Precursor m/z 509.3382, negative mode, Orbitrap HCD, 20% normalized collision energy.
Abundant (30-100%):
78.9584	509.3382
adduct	[M-H]-
formula	C29H51O5P
smiles	Cc1c(C)c2c(c(C)c1OP(=O)(O)O)CCC(C)(CCCC(C)CCCC(C)CCCC(C)C)O2
name	alpha-Tocopherol phosphate
